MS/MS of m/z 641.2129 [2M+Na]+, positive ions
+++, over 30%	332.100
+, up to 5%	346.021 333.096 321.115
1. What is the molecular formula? C17H15N3O3
2. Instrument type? Bruker timsTOF Pro 2
3. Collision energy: 20/40/60 eV combined
4. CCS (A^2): 243.8
